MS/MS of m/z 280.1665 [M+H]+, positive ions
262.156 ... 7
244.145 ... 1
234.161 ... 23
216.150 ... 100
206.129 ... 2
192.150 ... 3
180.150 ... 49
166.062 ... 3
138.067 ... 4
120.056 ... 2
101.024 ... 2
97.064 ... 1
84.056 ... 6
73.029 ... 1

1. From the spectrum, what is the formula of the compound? C14H21N3O3
2. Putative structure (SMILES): O=C(O)CCC(=O)Nc1cc(CC2CCCCC2)n[nH]1
3. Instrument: Bruker timsTOF Pro 2
4. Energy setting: 40 eV
5. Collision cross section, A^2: 173.7
